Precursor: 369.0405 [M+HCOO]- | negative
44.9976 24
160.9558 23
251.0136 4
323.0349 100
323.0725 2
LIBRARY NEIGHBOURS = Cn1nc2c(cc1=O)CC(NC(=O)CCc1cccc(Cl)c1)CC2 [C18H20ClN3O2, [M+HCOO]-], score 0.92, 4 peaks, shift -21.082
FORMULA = C15H14Cl2N2O2
FRAGMENTS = 323.0349 C15H13Cl2N2O2-, 160.9558 C6H3Cl2O-
SMILES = CC(Oc1ccc(Cl)cc1Cl)C(=O)NCc1ccncc1
INSTRUMENT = Orbitrap ID-X
COLLISION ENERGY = 15% (normalized)
